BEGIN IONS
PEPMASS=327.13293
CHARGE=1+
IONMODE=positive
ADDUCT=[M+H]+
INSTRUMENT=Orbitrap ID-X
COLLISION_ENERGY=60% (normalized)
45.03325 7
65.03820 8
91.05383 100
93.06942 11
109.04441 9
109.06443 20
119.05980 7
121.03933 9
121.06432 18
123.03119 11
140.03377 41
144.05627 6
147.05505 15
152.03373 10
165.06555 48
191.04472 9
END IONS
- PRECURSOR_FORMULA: C18H19N2O4+
- Which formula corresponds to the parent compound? C18H18N2O4
- Rings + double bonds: 11
- Give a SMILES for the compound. COc1ccccc1CN(C(=O)c1cncc(C(=O)O)c1)C1CC1
